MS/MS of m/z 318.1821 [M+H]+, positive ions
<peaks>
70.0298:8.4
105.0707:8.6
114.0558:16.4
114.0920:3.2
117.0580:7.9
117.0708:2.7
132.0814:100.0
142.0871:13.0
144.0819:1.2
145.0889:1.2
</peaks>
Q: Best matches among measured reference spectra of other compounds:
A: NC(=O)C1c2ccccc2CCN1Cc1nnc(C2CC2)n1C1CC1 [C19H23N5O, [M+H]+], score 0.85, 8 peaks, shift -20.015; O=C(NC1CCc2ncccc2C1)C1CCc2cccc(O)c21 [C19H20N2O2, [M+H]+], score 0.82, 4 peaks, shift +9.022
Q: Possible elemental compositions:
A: C17H23N3O3 (+2.8 ppm), C13H27F3NO2P (+5.3 ppm), C17H23F4N (-5.8 ppm); 23 CHNOPSFCl formulas within 10 ppm
Q: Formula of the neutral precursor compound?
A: C17H23N3O3
Q: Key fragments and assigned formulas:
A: 142.0871 C7H12NO2+; 132.0814 C9H10N+; 114.0558 C5H8NO2+
Q: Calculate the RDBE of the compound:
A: 8
Q: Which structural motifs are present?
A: amide; tertiary amine; benzene ring; morpholine
Q: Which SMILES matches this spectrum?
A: c12ccccc1C(C(N)=O)N(CCC(=O)N1CCOCC1)CC2
Q: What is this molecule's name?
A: 2-[3-(morpholin-4-yl)-3-oxopropyl]-1,2,3,4-tetrahydroisoquinoline-1-carboxamide
Q: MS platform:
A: Bruker timsTOF Pro 2
Q: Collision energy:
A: 60 eV
Q: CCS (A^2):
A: 176.2
